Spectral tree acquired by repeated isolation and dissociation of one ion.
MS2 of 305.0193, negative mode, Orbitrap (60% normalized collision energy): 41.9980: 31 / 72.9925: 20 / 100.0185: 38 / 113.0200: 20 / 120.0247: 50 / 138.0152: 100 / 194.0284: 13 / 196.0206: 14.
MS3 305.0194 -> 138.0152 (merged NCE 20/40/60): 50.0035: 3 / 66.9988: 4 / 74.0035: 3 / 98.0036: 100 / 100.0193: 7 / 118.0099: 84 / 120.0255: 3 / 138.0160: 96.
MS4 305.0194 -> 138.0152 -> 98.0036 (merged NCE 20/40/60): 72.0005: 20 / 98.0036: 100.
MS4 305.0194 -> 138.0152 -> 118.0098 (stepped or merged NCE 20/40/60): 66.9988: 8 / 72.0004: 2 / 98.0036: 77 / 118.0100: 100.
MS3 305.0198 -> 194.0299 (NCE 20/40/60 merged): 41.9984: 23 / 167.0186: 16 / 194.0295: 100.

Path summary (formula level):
C14H7F2N2O2S- -(C7H5NO2S)-> C7H2F2N- -(F2H2)-> C7N-
C14H7F2N2O2S- -(C7H5NO2S)-> C7H2F2N- -(FH)-> C7HFN-
C14H7F2N2O2S- -(C5H3OS)-> C9H4F2N2O-
Adduct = [M-H]-
Formula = C14H8F2N2O2S
Smiles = O=C(Nc1cc(-c2ccsc2)no1)c1ccc(F)c(F)c1
